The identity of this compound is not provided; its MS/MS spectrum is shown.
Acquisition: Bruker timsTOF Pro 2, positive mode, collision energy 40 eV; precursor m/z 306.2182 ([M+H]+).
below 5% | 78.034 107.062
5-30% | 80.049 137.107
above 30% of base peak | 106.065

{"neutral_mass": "305.2103", "precursor_ion": "C17H28N3O2+", "formula": "C17H27N3O2", "smiles": "CCOC1CC(NC(=O)N(C)C(C)c2ccccn2)C1(C)C"}
